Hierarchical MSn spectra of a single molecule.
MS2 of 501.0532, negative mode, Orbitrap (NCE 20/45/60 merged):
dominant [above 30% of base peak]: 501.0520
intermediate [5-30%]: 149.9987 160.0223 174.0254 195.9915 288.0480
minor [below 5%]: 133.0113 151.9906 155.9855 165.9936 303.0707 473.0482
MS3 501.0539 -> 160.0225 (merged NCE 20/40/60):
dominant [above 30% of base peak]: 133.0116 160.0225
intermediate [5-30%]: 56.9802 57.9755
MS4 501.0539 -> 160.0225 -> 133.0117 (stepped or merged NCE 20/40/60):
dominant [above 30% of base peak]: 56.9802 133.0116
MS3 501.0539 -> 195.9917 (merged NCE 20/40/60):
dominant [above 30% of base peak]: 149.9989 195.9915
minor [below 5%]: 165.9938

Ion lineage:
C24H14ClN6O3S- -(C15H8ClN5O3)-> C9H6NS- -(CHN)-> C8H5S-
{"adduct": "[M-H]-", "formula": "C24H15ClN6O3S", "smiles": "O=c1c(N=Nc2ccc(Cl)c([N+](=O)[O-])c2)c(-c2ccccc2)[nH]n1-c1nc(-c2ccccc2)cs1"}
